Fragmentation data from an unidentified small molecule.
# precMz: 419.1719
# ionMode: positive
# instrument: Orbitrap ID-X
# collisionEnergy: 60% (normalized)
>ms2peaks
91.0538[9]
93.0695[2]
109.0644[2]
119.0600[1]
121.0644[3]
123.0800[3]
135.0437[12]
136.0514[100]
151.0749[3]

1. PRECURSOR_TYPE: [M+H]+
2. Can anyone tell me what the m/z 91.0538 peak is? C7H7+
3. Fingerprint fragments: 91.0538 = benzyl/tropylium
4. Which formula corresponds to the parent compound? C23H22N4O4
5. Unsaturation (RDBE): 15
6. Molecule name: N-[(2,3-DIMETHOXYPHENYL)METHYL]-3-[5-(4-METHOXYPHENYL)-1,3,4-OXADIAZOL-2-YL]PYRIDIN-2-AMINE
7. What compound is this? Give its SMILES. c1cc(-c2nnc(-c3cccnc3NCc3cccc(OC)c3OC)o2)ccc1OC
